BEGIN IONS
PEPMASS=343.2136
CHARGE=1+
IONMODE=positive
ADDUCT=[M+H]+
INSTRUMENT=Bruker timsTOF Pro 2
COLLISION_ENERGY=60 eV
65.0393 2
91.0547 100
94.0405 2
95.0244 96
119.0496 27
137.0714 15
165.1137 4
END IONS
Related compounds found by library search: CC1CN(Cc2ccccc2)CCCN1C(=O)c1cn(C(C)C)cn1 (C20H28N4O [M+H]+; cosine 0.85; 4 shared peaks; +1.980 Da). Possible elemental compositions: C14H29F3N4S (-0.5 ppm), C19H26N4O2 (+2.2 ppm), C16H30N4O2S (-7.7 ppm), C12H31N4O5P (+9.1 ppm); 33 CHNOPSFCl formulas within 10 ppm. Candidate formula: C19H26N4O2. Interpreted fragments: 165.1137 C8H13N4+; 137.0714 C7H9N2O+; 119.0496 C8H7O+; 95.0244 C4H3N2O+; 91.0547 C7H7+. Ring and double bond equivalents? 9. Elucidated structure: CCCn1cc(C(=O)NC(C)C(C)NC(=O)c2ccccc2C)cn1.
